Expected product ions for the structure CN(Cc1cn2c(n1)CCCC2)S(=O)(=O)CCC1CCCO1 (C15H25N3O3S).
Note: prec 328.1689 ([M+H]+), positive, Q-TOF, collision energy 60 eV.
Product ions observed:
m/z       Abund [%]
===================
80.050    2
91.055    2
93.058    2
94.055    9
107.061   8
108.082   5
118.066   4
120.069   9
135.092   100
Collision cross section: 180.2
